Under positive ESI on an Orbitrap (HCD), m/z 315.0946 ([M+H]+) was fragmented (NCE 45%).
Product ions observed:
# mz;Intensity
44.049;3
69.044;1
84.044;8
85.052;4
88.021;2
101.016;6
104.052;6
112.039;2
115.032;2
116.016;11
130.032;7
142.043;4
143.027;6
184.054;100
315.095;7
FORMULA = C12H18N4O2S2
NAME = 4-(3-methyl-1,2,4-thiadiazol-5-yl)-2-(thiomorpholine-4-carbonyl)morpholine
SMILES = Cc1nsc(N2CCOC(C(=O)N3CCSCC3)C2)n1
